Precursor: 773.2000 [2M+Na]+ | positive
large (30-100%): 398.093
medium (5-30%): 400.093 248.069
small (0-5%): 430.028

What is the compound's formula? C21H17N3O2S
Which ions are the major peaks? 398.093 C21H17N3NaO2S+
Instrument: Bruker timsTOF Pro 2
Energy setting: 20/40/60 eV combined
CCS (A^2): 261.5
